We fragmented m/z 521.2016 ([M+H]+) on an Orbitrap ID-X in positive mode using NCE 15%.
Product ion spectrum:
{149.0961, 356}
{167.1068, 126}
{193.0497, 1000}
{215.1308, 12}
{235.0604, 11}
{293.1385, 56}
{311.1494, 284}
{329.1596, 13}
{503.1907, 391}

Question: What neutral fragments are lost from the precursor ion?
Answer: H2O (water) to 503.1907
Question: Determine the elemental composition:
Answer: C26H32O11
Question: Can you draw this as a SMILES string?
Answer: Cc1cc(=O)c2c(O)cc(OC3OC(COC(=O)C4=CCC(C(C)(C)O)CC4)C(O)C(O)C3O)cc2o1
Question: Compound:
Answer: cypellocarpin C
Question: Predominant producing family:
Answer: Myrtaceae
